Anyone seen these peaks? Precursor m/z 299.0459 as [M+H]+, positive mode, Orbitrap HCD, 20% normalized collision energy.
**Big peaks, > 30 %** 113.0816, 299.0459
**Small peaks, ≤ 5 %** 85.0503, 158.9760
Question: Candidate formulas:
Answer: C12H12Cl2N4O (-0.6 ppm), C10H7F5N2O3 (+3.2 ppm), C10H16ClFN2OS2 (+3.2 ppm); 34 CHNOPSFCl formulas within 5 ppm
Question: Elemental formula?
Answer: C12H12Cl2N4O
Question: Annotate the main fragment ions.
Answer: 113.0816 C4H9N4+
Question: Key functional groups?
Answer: amide, benzene ring, aryl chloride
Question: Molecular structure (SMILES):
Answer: CCn1cnnc1NC(=O)Cc1ccc(Cl)c(Cl)c1
